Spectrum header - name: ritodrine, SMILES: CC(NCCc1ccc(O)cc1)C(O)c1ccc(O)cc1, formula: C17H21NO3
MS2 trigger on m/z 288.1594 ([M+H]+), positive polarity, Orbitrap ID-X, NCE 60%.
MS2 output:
strong (>30%): 91.0538 93.0694 95.0487 103.0538 105.0694 121.0643
medium (5-30%): 77.0381 133.0644 150.0909 182.0726 198.0675
weak (<5%): 55.0177 79.0537 107.0485 183.0439 213.0911
